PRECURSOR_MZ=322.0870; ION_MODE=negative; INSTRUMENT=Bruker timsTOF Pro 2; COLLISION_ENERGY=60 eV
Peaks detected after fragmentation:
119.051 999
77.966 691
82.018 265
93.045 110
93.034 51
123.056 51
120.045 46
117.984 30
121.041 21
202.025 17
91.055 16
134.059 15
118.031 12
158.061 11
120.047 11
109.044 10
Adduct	[M-H]-
Formula	C14H17N3O4S
Smiles	CC(NS(=O)(=O)c1cnn2c1OCCC2)c1cccc(O)c1
